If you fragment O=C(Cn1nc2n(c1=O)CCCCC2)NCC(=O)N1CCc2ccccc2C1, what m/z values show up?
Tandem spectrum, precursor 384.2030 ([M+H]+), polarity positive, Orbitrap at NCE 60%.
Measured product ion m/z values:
96.0805 [11%] / 105.0697 [3%] / 117.0697 [3%] / 134.0963 [20%] / 166.0976 [100%]
